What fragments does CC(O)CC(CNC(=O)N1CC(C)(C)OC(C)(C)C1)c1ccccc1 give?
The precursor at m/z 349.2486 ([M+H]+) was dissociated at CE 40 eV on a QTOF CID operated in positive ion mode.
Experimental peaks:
ABUNDANT: [126.1281]
LESS ABUNDANT: [70.0658, 73.0649, 124.1124, 145.1015, 152.1078]
LOW ABUNDANCE: [91.0544, 109.1014]
CCS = 186.7
